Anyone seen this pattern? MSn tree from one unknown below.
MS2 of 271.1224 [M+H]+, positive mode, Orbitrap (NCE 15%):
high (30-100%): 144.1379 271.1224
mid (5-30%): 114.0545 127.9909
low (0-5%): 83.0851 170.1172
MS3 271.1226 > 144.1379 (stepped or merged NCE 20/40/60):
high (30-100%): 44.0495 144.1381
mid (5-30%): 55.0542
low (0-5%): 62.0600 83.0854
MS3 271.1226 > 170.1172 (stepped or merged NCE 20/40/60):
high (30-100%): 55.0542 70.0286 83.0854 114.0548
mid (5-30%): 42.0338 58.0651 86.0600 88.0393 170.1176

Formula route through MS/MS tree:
C11H19N4O2S+ -(C3HN3OS)-> C8H18NO+
C11H19N4O2S+ -(C2H3N3S)-> C9H16NO2+
formula	C11H18N4O2S
smiles	CC(C)CC1COCCN1C(=O)Nc1cnns1
name	3-(2-methylpropyl)-N-(1,2,3-thiadiazol-5-yl)morpholine-4-carboxamide
